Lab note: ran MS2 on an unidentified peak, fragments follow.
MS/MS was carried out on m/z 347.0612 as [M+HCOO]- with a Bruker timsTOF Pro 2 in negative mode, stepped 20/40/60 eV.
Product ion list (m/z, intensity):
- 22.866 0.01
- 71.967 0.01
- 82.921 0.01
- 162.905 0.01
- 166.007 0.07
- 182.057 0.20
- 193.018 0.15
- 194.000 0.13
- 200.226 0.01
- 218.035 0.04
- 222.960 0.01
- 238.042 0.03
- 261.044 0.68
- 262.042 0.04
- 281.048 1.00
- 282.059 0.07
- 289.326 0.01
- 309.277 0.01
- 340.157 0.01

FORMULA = C13H13ClF2N2O2
SMILES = Cc1ccc(C(=O)N2CC(F)CC2C(N)=O)c(F)c1Cl
NAME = (2S,4R)-1-(3-chloro-2-fluoro-4-methylbenzoyl)-4-fluoropyrrolidine-2-carboxamide
